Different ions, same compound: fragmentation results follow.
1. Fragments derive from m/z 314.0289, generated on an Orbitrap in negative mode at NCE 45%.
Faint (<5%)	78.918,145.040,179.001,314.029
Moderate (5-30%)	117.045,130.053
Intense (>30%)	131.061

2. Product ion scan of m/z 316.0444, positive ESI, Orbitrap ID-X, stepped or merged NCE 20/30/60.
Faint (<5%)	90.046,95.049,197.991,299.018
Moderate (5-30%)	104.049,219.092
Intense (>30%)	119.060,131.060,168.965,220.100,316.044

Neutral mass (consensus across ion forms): 315.0362 from 314.0289 as [M-H]-, 315.0371 from 316.0444 as [M+H]+
- Which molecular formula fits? C15H14BrN3
- Which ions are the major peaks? from the [M-H]- precursor, 131.061 C8H7N2-, 130.053 C8H6N2-, 117.045 C7H5N2-, 78.918 Br-
- Structure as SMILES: c1cccc2nc(CNCc3ccc(Br)cc3)[nH]c12
